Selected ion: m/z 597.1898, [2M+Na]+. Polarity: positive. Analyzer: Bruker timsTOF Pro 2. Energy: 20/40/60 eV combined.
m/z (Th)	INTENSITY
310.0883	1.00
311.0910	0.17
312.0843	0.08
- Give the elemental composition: C13H18FNO3S
- What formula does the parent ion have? C26H36F2N2NaO6S2+
- Label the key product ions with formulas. 310.0883 C13H18FNNaO3S+
